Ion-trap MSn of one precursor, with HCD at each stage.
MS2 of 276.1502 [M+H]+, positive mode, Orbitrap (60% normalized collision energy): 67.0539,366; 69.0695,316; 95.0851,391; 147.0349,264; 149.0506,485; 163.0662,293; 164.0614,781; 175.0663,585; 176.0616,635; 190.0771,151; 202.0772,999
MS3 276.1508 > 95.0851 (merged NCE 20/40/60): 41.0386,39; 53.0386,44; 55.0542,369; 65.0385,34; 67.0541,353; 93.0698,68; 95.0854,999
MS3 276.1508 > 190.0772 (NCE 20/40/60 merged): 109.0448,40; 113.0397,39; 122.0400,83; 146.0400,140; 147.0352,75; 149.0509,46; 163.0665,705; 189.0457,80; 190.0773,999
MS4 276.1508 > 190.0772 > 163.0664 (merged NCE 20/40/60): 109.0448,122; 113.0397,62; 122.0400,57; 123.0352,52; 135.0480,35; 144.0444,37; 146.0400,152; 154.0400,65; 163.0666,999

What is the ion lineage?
C15H19FN3O+ -(C8H8FN3O)-> C7H11+
C15H19FN3O+ -(C5H10O)-> C10H9FN3+ -(CHN)-> C9H8FN2+
formula: C15H18FN3O
smiles: N(CC1CCC(C)(C)O1)c1ncnc2ccc(F)cc12
name: N-[(5,5-dimethyloxolan-2-yl)methyl]-6-fluoroquinazolin-4-amine
